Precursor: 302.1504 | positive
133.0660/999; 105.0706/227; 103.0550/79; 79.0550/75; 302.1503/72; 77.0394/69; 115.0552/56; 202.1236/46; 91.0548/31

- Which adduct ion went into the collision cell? [M+H]+
- Give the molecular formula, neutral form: C16H19N3O3
- Note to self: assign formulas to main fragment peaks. 133.0660 C9H9O+, 105.0706 C8H9+, 103.0550 C8H7+, 79.0550 C6H7+, 77.0394 C6H5+
- Diagnostic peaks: 91.0548 = benzyl/tropylium, 77.0394 = phenyl
- 2D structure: CCc1ccccc1C(=O)NC1COCC1Oc1cn[nH]c1
- Any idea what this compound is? 2-ethyl-N-[(3S,4S)-4-(1H-pyrazol-4-yloxy)oxolan-3-yl]benzamide
- Instrument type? Bruker timsTOF Pro 2
- CE: 20/40/60 eV combined
- CCS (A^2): 168.5
